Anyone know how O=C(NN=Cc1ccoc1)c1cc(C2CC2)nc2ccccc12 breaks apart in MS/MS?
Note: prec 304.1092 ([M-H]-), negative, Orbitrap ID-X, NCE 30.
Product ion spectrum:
mz,intensity
41.9983,56
65.9983,29
79.0300,93
80.0140,30
107.0250,56
108.0329,55
168.0820,100
222.0915,22
249.1037,46
276.1147,100
277.0982,29
304.1099,54
